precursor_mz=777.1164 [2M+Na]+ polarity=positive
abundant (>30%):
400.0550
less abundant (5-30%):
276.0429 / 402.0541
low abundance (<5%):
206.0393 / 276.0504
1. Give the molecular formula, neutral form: C17H13F2N3O3S
2. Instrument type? Bruker timsTOF Pro 2
3. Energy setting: 20/40/60 eV combined
4. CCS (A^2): 255.2
